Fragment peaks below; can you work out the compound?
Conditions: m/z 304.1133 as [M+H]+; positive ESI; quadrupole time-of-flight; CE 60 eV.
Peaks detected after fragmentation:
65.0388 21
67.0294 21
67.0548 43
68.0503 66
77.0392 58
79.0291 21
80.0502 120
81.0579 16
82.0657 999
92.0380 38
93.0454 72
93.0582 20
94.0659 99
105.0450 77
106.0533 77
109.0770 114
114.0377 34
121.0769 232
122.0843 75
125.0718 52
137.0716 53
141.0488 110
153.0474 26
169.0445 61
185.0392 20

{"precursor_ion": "C12H19FN3O3S+", "formula": "C12H18FN3O3S", "smiles": "O=S(=O)(c1cn2c(n1)CCCC2)N1CCC(F)(CO)C1"}
